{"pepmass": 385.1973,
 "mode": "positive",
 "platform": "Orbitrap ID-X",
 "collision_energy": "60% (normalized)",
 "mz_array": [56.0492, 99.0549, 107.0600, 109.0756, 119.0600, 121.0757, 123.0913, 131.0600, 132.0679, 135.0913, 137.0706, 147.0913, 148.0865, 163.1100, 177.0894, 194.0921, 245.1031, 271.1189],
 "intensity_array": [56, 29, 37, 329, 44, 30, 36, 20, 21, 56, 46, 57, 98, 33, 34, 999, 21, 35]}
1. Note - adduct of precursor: [M+H]+
2. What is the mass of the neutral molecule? 384.1910
3. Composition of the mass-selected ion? C19H25N6O3+
4. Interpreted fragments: 194.0921 C9H12N3O2+, 148.0865 C8H10N3+, 147.0913 C9H11N2+, 135.0913 C8H11N2+, 109.0756 C6H9N2+
5. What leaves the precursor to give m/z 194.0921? C10H13N3O
6. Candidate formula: C19H24N6O3
7. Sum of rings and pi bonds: 11
8. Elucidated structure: C1C(=O)NCCN1c1ccnc(C(=O)NC2CCOC2c2cnn(C)c2C)c1
